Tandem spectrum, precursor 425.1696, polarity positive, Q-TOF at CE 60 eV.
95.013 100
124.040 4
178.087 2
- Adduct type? [M+H]+
- Possible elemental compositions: C22H19F3N6 (0.0 ppm), C21H23F3N2O4 (+3.1 ppm), C19H34ClO4PS (+4.5 ppm), C15H32F3N2O2PS2 (+6.7 ppm); 190 CHNOPSFCl formulas within 10 ppm
- From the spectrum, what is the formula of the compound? C21H23F3N2O4
- How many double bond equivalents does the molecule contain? 10
- Groups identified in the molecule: amide; benzene ring; piperidine; furan; trifluoromethyl
- Deduced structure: CCCOc1ccc(C(F)(F)F)cc1NC(=O)C1CCN(C(=O)c2ccco2)CC1
